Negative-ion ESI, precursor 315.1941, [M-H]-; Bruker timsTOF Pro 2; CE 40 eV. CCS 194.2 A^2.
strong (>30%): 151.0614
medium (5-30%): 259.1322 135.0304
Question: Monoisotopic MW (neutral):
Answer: 316.2012
Question: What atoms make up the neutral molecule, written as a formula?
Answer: C16H24N6O
Question: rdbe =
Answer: 8
Question: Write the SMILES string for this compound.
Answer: CC(C)c1nnc(NC(=O)c2cc(C3CC3)n(C(C)(C)C)n2)[nH]1
